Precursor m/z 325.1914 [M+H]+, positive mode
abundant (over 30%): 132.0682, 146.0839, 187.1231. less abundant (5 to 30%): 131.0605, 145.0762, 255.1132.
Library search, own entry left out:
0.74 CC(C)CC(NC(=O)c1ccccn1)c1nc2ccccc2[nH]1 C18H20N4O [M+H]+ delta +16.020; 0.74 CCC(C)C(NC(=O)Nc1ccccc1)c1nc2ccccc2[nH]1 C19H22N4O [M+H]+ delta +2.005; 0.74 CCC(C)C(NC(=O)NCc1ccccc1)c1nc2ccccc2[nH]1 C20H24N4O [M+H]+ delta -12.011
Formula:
C20H24N2O2
Parent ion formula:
C20H25N2O2+
Which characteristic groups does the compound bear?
methoxy; benzene ring; imidazole
Give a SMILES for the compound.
CCC(C)Cn1c(COc2ccc(OC)cc2)nc2ccccc21
MS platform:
Orbitrap ID-X
Energy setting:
NCE 45%
